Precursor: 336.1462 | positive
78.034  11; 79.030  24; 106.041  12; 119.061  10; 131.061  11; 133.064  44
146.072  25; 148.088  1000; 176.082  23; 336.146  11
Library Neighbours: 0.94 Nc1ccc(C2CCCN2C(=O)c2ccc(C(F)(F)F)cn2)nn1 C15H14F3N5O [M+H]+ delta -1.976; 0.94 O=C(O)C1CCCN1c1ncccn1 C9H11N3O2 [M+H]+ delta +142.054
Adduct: [M+H]+
Neutral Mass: 335.1382
Formula: C18H17N5O2
Fragments: 148.088 C8H10N3+
Smiles: c1cnc(N2CCCC2c2nc(-c3ccc4c(c3)CCO4)no2)nc1
Name: 2-{2-[3-(2,3-dihydro-1-benzofuran-5-yl)-1,2,4-oxadiazol-5-yl]pyrrolidin-1-yl}pyrimidine
Instrument: Bruker timsTOF Pro 2
Collision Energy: 20/40/60 eV combined
Ccs: 181.2
